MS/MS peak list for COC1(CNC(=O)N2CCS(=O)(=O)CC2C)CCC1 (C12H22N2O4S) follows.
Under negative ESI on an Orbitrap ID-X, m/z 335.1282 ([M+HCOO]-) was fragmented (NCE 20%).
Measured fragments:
289.122:37 183.113:26 157.098:4 148.043:65 131.017:6 44.998:100
